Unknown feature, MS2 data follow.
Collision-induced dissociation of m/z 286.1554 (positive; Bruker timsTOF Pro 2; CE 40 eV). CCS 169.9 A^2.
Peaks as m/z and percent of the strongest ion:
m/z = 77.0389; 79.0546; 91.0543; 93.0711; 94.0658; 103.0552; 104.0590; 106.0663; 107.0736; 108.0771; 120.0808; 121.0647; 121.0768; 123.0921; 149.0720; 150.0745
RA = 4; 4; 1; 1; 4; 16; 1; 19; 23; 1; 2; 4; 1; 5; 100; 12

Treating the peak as [M+H]+ leaves a neutral of 286.1554 - 1.0073 = 285.1481 Da.
Taking C16H19N3O2 from the 22 candidates at 10 ppm (+1.4 ppm error, RDBE 9).
The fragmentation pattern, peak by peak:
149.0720 C8H9N2O+, loss of C8H11NO
123.0921 C7H11N2+, loss of C9H9NO2
107.0736 C7H9N+, loss of C9H11N2O2
106.0663 C7H8N+, loss of C9H12N2O2
103.0552 C8H7+, loss of C8H13N3O2
94.0658 C6H8N+, loss of C10H12N2O2
79.0546 C6H7+, loss of C10H13N3O2
Pieces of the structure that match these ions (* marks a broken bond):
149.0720 *C(=O)NCc1ccc(C)nc1
123.0921 *NCc1ccc(C)nc1
107.0736 *Cc1ccc(C)nc1
106.0663 *Cc1ccc(C)nc1
With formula C16H19N3O2, the structure that explains the spectrum is Cc1ccc(CNC(=O)NC(CO)c2ccccc2)cn1.
